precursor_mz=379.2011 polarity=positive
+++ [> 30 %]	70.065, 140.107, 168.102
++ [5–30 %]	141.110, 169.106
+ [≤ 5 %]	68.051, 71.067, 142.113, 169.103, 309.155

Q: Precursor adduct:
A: [M+H]+
Q: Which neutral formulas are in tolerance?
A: C23H26N2O3 (-1.4 ppm), C16H31F4O3P (-2.3 ppm), C11H29F2N6O4P (-4.7 ppm), C21H25F3N2O (+5.1 ppm), C17H28F2N2O5 (-7.4 ppm); 64 CHNOPSFCl formulas within 10 ppm
Q: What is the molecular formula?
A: C23H26N2O3
Q: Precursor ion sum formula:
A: C23H27N2O3+
Q: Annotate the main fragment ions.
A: 168.102 C9H14NO2+, 140.107 C8H14NO+, 70.065 C4H8N+
Q: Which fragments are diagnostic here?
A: 70.065 = pyrrolinium (proline/pyrrolidine immonium)
Q: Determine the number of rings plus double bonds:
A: 12
Q: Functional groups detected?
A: amide, benzene ring, pyrrolidine
Q: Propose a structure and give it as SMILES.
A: CCCC(=O)N1CCCC1C(=O)Nc1cccc(-c2ccc3c(c2)CCO3)c1
Q: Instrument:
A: Bruker timsTOF Pro 2
Q: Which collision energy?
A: 20 eV
Q: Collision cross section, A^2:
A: 211.7
